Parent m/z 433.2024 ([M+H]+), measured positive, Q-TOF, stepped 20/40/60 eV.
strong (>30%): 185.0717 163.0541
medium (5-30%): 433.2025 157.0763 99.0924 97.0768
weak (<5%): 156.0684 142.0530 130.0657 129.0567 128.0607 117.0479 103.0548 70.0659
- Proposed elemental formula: C20H28N6O3S
- Structure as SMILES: Cc1cnn(-c2ccc(C(=O)N3CCN(S(=O)(=O)N4CCN(C)CC4)CC3)cc2)c1
